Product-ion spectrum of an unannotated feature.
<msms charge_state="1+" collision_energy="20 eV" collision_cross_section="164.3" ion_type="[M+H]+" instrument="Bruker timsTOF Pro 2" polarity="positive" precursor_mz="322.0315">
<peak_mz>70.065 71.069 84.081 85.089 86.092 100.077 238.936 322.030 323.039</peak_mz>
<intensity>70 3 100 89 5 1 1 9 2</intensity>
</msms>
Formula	C12H13ClFNO4S
Smiles	CCN(C1CC1)S(=O)(=O)c1cc(F)c(Cl)c(C(=O)O)c1
